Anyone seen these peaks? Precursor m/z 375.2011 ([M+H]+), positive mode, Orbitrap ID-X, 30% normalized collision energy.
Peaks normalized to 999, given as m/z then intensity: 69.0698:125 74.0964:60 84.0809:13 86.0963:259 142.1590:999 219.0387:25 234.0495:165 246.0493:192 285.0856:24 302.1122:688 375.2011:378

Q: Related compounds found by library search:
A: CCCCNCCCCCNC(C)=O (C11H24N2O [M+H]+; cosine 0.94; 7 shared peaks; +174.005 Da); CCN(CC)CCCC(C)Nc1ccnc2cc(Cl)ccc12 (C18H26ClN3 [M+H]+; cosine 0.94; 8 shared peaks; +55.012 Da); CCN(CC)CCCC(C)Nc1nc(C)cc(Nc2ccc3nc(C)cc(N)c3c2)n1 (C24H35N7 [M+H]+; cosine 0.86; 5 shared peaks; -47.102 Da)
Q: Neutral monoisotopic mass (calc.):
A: 374.1940
Q: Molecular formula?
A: C20H27FN4S
Q: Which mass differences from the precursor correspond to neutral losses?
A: C4H11N (diethylamine) to 302.1122
Q: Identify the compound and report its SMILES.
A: CCN(CC)CCCC(C)Nc1c(C#N)c(SC)nc2ccc(F)cc12
